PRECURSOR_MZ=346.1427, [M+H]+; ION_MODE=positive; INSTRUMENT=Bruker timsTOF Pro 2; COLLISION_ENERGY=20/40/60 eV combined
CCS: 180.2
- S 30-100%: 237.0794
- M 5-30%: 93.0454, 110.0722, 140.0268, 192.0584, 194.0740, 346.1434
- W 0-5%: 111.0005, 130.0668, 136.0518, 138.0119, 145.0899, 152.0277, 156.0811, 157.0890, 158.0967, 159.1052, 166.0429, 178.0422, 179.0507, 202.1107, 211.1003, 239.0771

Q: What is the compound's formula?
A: C17H20ClN5O
Q: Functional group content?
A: aniline nitrogen; urea; benzene ring; pyrrolidine; aryl chloride
Q: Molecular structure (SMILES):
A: O=C(NCc1cnccn1)NCC1CCN(c2ccc(Cl)cc2)C1
